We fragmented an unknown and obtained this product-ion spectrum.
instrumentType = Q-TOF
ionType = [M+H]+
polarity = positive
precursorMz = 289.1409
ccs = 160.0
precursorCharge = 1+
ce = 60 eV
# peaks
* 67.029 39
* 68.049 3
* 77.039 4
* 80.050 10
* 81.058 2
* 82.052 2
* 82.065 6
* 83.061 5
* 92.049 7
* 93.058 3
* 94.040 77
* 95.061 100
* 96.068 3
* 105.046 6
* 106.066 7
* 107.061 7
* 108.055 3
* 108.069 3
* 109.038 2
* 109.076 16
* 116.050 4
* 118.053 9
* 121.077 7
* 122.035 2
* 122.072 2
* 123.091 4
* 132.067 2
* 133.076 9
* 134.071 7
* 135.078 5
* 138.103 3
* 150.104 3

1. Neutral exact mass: 288.1335
2. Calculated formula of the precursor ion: C13H17N6O2+
3. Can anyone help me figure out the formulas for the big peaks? 133.076 C8H9N2+, 118.053 C7H6N2+, 109.076 C6H9N2+, 106.066 C7H8N+, 95.061 C5H7N2+, 94.040 C4H4N3+, 80.050 C5H6N+, 67.029 C3H3N2+
4. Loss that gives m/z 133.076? C5H8N4O2
5. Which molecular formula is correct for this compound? C13H16N6O2
6. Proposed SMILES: Cn1cc(C2OCCC2NC(=O)c2nccnc2N)cn1
